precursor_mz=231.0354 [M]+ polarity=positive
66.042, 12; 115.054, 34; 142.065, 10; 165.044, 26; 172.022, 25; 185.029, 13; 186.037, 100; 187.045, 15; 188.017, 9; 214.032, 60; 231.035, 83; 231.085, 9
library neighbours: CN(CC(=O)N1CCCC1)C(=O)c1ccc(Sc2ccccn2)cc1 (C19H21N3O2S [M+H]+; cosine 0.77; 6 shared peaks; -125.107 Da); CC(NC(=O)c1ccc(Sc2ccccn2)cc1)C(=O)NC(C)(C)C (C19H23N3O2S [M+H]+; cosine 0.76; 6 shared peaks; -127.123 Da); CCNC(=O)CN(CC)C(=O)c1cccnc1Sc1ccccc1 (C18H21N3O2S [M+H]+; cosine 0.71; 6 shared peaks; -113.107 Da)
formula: C12H9NO2S
fragments: 214.032 C12H8NOS+; 187.045 C11H9NS+; 186.037 C11H8NS+; 185.029 C11H7NS+; 172.022 C10H6NS+
class: N-alkylindoles
groups: carboxylic acid; benzene ring; indole; thiophene
smiles: Cn1c2ccccc2c2cc(C(=O)O)sc21
instrument: Orbitrap ID-X, MSn scans merged into one pseudo-MS2
collision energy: merged NCE 20/40/45/60
